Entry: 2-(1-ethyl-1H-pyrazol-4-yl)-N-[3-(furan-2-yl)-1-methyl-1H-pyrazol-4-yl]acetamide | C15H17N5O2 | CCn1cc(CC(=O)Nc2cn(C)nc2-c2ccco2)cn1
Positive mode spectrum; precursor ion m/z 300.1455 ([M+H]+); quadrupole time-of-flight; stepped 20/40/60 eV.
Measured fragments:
81.045(58%)
92.050(2%)
106.029(2%)
107.061(3%)
109.077(88%)
119.061(8%)
136.087(9%)
137.070(4%)
147.056(4%)
164.082(52%)
300.146(100%)
CCS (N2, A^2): 181.6
